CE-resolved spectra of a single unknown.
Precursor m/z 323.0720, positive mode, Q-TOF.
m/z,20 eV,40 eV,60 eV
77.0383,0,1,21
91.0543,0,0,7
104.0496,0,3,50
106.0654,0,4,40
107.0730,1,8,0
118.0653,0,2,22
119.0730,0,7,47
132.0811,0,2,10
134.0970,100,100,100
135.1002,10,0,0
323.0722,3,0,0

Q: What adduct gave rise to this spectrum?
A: [M+H]+
Q: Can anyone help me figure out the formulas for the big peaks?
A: 134.0970 C9H12N+; 132.0811 C9H10N+; 119.0730 C8H9N+; 118.0653 C8H8N+; 106.0654 C7H8N+; 104.0496 C7H6N+; 77.0383 C6H5+
Q: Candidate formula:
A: C16H16Cl2N2O
Q: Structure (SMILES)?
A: CC(C(=O)Nc1ccc(Cl)cc1Cl)N(C)c1ccccc1
